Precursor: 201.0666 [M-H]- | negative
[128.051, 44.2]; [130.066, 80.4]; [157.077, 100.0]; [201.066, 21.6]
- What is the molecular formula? C11H10N2O2
- Which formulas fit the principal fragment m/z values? 157.077 C10H9N2-, 128.051 C9H6N-
- SMILES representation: O=C(O)Cc1cnn(-c2ccccc2)c1
- Instrument: Orbitrap ID-X
- Energy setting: merged NCE 15/20/60
